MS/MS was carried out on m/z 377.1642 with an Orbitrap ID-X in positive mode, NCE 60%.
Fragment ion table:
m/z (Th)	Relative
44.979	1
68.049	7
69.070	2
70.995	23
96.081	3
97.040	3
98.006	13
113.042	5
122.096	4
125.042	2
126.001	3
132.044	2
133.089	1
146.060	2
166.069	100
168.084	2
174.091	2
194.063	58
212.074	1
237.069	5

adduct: [M+H]+
formula: C18H24N4O3S
rdbe: 9
groups: amide, alcohol, pyrrolidine, thiazole
smiles: o1c(CC)nnc1C1CC(O)CN1C(=O)c1sc(C2CCCC2)nc1C
